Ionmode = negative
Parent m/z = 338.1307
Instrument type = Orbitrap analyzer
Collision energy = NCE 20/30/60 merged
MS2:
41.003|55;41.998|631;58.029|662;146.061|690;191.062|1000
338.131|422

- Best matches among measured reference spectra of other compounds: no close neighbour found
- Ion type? [M-H]-
- Composition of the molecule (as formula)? C19H18FN3O2
- Report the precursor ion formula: C19H17FN3O2-
- Fragment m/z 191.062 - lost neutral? C9H9NO
- Please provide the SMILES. Cn1cc(C(=O)NC(CC(N)=O)c2ccccc2)c2cc(F)ccc21
